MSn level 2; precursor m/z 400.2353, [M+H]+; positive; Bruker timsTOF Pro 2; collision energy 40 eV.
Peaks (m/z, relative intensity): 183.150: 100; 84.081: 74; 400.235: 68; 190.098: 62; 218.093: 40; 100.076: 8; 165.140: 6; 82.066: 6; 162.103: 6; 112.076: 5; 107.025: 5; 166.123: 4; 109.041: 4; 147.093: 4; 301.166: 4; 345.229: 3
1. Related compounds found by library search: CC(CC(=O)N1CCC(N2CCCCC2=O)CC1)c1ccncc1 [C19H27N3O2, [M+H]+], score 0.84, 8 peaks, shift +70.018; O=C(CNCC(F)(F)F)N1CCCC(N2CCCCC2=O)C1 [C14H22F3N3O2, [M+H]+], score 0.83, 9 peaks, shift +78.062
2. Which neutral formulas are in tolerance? C18H30FN5O4 (-0.4 ppm), C21H29N5O3 (+2.5 ppm), C21H37NO2S2 (+3.6 ppm); 53 CHNOPSFCl formulas within 10 ppm
3. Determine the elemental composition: C21H29N5O3
4. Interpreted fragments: 218.093 C11H12N3O2+; 190.098 C10H12N3O+; 183.150 C10H19N2O+; 100.076 C5H10NO+; 84.081 C5H10N+
5. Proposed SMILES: C1CC(C(=O)N2CCCC(N3CCCCC3=O)C2)CCN1c1oc(C)nc1C#N
